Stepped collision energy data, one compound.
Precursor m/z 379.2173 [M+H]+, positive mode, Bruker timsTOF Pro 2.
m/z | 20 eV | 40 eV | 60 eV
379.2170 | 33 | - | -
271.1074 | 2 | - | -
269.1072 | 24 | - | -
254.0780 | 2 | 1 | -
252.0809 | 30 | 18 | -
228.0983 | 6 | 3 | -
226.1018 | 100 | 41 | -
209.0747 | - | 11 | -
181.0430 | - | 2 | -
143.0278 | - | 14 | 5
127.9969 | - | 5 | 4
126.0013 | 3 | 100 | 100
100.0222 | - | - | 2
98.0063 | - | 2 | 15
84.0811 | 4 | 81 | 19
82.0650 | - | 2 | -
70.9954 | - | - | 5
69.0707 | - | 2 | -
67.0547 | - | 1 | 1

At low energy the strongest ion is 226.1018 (C10H16N3OS+), but at high energy 126.0013 (C5H4NOS+) outgrows it.
1. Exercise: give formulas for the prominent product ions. 226.1018 C10H16N3OS+; 209.0747 C10H13N2OS+; 143.0278 C5H7N2OS+; 126.0013 C5H4NOS+; 98.0063 C4H4NS+; 84.0811 C5H10N+
2. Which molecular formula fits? C19H30N4O2S
3. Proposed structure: C1CCCCCC(NC(=O)N2CCC(NC(=O)c3scnc3C)CC2)C1
